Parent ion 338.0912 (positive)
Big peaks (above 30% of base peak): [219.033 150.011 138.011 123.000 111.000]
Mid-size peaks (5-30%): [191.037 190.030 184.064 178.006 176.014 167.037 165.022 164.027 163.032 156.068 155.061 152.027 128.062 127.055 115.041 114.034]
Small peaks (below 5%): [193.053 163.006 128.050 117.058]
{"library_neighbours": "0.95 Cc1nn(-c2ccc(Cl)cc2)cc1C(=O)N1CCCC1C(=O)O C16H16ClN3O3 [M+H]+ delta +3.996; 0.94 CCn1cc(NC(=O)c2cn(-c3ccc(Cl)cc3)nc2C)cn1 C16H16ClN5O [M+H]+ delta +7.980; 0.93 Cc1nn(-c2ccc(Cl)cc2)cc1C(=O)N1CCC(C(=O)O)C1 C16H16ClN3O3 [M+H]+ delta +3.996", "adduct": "[M+H]+", "neutral_mass": "337.0829", "formula": "C15H16ClN3O4", "groups": "carboxylic acid; amide; alcohol; benzene ring; pyrazole; aryl chloride", "smiles": "Cc1nn(-c2ccc(Cl)cc2)cc1C(=O)NCCC(O)C(=O)O", "name": "(2S)-4-{[1-(4-chlorophenyl)-3-methyl-1H-pyrazol-4-yl]formamido}-2-hydroxybutanoic acid", "instrument": "Bruker timsTOF Pro 2", "collision_energy": "60 eV", "ccs": "183.8"}
